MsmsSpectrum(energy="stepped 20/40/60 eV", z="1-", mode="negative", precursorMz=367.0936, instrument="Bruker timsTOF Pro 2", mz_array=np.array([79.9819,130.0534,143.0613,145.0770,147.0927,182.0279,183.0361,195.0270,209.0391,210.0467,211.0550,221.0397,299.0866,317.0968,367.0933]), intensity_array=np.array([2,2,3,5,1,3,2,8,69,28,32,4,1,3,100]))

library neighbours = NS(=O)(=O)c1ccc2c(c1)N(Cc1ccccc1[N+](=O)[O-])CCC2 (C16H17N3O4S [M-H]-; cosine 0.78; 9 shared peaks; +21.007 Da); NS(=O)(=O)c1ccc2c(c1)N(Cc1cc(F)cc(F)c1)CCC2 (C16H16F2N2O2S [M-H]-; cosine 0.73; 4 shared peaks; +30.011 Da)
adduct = [M-H]-
formula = C17H18F2N2O3S
precursor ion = C17H17F2N2O3S-
groups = aniline nitrogen; sulfonamide; benzene ring
smiles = NS(=O)(=O)c1ccc2c(c1)N(Cc1ccc(OC(F)F)cc1)CCC2
